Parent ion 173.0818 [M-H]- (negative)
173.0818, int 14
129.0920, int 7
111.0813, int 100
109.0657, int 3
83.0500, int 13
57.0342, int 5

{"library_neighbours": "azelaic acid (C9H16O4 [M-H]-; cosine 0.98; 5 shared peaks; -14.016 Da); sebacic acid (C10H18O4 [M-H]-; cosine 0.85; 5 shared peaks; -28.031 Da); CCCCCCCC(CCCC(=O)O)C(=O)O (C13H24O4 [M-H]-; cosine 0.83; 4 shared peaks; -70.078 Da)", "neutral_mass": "174.0892", "formula": "C8H14O4", "precursor_ion": "C8H13O4-", "fragments": "129.0920 C7H13O2-, 111.0813 C7H11O-, 109.0657 C7H9O-, 83.0500 C5H7O-, 57.0342 C3H5O-", "np_class": "Fatty acids > Fatty Acids and Conjugates", "groups": "carboxylic acid", "name": "Octanedioic acid", "smiles": "O=C(O)CCCCCCC(=O)O", "reported_from": "Stellaria dichotoma, Rhodiola sacra, Trichosanthes tricuspidata, Trichosanthes kirilowii", "instrument": "Orbitrap ID-X", "collision_energy": "NCE 30"}
